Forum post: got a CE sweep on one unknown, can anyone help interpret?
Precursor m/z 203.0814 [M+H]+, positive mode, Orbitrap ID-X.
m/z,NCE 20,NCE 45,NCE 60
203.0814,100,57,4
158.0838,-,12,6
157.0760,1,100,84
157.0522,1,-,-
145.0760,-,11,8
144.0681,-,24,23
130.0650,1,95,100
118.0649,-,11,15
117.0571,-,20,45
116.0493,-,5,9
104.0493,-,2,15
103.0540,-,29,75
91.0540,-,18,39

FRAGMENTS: 158.0838 C10H10N2+; 157.0760 C10H9N2+; 145.0760 C9H9N2+; 144.0681 C9H8N2+
FORMULA: C11H10N2O2
SMILES: O=C(O)Cn1cncc1-c1ccccc1
